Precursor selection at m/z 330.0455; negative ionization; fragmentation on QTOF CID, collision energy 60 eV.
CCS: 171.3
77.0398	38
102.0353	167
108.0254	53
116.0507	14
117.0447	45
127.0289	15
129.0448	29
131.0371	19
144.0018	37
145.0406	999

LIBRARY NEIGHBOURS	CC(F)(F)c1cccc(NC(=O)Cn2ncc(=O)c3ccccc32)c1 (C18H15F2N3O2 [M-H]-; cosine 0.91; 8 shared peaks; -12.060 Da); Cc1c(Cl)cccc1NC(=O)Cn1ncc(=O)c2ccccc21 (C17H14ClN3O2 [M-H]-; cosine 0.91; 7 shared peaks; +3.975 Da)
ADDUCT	[M-H]-
CANDIDATE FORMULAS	C16H11ClFN3O2 (+1.2 ppm), C13H12ClF2N3O3 (-2.3 ppm), C11H13F4NO4S (+8.0 ppm), C13H15ClFN3O2S (-9.0 ppm); 82 CHNOPSFCl formulas within 10 ppm
FORMULA	C16H11ClFN3O2
FRAGMENTS	145.0406 C8H5N2O-; 117.0447 C7H5N2-; 108.0254 C6H3FN-
NAME	N-(2-chloro-5-fluorophenyl)-2-(4-oxo-1,4-dihydrocinnolin-1-yl)acetamide
SMILES	O=C(Cn1ncc(=O)c2ccccc21)Nc1cc(F)ccc1Cl
